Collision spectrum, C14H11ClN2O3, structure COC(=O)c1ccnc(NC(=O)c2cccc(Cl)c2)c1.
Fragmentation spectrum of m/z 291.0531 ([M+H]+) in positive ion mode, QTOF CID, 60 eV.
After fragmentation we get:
139.0066(4)
138.9952(12) C7H4ClO+
111.0006(100) C6H4Cl+
108.0453(3) C6H6NO+
93.0220(3)
76.0205(3)
75.0242(13) C6H3+
74.0162(6) C6H2+
